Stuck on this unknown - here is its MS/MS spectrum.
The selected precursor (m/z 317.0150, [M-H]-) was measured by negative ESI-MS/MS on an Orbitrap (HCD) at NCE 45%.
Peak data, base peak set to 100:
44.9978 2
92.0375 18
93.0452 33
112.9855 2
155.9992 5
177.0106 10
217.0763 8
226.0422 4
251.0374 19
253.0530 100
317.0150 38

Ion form [M-H]-; neutral M computed as 317.0150 + 1.0073 = 318.0223.
Formula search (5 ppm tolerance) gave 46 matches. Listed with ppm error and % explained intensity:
C7H15ClN4O4S2 -0.2 ppm, 92%
C14H11N2O3PS -1.6 ppm, 95%
C15H11ClN2O2S -2.2 ppm, 99%
C12H14O6S2 -2.8 ppm, 60%
C10H8F2N4O4S -3.6 ppm, 90%
Given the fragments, C15H11ClN2O2S is the most plausible formula (-2.2 ppm; RDBE 11).
Top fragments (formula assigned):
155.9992 C5H4N2O2S-, loss of C10H6Cl
93.0452 C5H5N2-, loss of C10H5ClO2S
92.0375 C5H4N2-, loss of C10H6ClO2S
Substructures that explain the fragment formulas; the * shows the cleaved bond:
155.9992 *S(=O)(=O)Nc1cccnc1
93.0452 *Nc1cccnc1
92.0375 *Nc1cccnc1
Name: 4-chloro-N-pyridin-3-ylnaphthalene-1-sulfonamide; Formula: C15H11ClN2O2S; SMILES: c1cc(Cl)c2ccccc2c1S(=O)(=O)Nc1cccnc1
